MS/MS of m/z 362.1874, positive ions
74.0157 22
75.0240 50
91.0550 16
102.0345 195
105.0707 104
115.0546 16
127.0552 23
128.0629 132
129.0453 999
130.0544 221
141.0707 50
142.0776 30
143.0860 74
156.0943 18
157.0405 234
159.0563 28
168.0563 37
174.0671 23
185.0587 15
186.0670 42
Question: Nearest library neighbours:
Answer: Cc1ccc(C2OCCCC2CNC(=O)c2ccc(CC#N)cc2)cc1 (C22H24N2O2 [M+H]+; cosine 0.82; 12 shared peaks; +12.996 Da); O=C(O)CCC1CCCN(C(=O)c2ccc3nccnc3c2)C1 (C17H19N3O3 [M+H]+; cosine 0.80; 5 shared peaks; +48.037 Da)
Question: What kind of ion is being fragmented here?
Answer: [M+H]+
Question: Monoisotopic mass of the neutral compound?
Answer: 361.1790
Question: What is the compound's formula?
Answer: C22H23N3O2
Question: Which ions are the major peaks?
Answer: 157.0405 C9H5N2O+, 130.0544 C8H6N2+, 129.0453 C8H5N2+
Question: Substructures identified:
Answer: amide; benzene ring; pyridine
Question: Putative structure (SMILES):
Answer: Cc1ccc(C2OCCCC2CNC(=O)c2ccnc3ccncc23)cc1
Question: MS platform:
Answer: Bruker timsTOF Pro 2
Question: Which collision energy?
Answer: 60 eV
Question: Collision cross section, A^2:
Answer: 187.9
